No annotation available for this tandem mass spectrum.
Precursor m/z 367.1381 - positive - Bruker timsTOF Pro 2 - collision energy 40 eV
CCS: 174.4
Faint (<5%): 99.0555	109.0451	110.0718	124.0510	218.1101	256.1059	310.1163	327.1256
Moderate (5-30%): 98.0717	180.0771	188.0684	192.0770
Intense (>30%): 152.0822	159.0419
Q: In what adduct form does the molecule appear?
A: [M+H]+
Q: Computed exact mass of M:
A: 366.1304
Q: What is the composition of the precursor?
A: C17H18F3N4O2+
Q: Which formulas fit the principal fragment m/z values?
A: 159.0419 C8H6F3+; 152.0822 C7H10N3O+; 98.0717 C4H8N3+
Q: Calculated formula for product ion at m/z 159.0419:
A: C8H6F3+
Q: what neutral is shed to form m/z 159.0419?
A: C9H12N4O2
Q: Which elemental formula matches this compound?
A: C17H17F3N4O2
Q: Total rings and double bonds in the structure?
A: 10
Q: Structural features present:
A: amide; lactam; benzene ring; pyrazole; trifluoromethyl
Q: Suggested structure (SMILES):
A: Cn1nccc1NC(=O)C1CC(=O)N(Cc2cccc(C(F)(F)F)c2)C1
Q: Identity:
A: N-(1-methyl-1H-pyrazol-5-yl)-5-oxo-1-{[3-(trifluoromethyl)phenyl]methyl}pyrrolidine-3-carboxamide
